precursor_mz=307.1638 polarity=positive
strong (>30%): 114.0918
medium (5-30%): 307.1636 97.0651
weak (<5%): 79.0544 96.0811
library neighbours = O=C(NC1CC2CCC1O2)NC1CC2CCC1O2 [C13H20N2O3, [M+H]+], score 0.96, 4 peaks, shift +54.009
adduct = [M+H]+
formula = C14H21F3N2O2
groups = urea, trifluoromethyl
smiles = O=C(NC1CCCC(C(F)(F)F)C1)NC1CC2CCC1O2
instrument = Bruker timsTOF Pro 2
collision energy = 20 eV
ccs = 169.6
